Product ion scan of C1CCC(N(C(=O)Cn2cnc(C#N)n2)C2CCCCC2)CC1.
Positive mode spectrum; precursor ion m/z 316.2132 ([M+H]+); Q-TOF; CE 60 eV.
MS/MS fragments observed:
79.0552:17[C6H7+] 81.0710:47[C6H9+] 83.0866:18[C6H11+] 95.0362:13[C3H3N4+] 98.0971:100[C6H12N+] 107.0357:10[C4H3N4+] 112.1132:2[C7H14N+] 135.0306:5[C5H3N4O+] 152.0566:4[C5H6N5O+]
Collision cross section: 274.1
